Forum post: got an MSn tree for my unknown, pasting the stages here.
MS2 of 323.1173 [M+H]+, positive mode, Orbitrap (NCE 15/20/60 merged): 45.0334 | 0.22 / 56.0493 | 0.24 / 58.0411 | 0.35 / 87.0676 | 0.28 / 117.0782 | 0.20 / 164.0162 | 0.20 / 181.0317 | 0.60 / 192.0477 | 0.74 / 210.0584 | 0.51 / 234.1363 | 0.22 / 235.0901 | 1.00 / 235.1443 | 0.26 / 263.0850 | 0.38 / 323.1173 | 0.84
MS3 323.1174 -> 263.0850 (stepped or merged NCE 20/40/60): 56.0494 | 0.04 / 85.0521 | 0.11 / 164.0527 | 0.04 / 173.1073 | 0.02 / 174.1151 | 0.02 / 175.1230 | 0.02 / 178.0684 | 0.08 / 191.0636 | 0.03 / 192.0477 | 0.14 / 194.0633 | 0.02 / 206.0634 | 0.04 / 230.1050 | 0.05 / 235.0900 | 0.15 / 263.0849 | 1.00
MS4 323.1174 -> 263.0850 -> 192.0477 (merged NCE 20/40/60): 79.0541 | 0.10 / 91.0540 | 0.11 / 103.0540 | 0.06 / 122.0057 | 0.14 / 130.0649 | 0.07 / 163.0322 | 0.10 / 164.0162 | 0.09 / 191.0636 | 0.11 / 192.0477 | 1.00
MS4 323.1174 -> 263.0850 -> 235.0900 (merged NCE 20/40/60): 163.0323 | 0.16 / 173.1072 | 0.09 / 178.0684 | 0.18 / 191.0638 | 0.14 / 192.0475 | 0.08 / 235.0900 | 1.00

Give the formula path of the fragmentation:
C14H19N4O3S+ -(CH4N2O)-> C13H15N2O2S+ -(CO)-> C12H15N2OS+
Formula: C14H18N4O3S
Smiles: COCCNC(=O)Cn1nnc2sc3c(c2c1=O)CCCC3
